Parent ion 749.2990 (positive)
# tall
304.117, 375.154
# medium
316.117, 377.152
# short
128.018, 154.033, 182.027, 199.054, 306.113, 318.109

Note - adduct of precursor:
[2M+H]+
How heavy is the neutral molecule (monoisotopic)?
374.1464
Which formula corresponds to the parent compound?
C20H23FN2O2S
Which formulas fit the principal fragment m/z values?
316.117 C18H19FNOS+, 304.117 C17H19FNOS+
Putative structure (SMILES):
CC(=O)NCc1ccc(C(=O)NCC2(c3ccc(F)cc3)CCCC2)s1
Instrument:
Bruker timsTOF Pro 2
Energy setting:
40 eV
CCS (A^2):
266.9
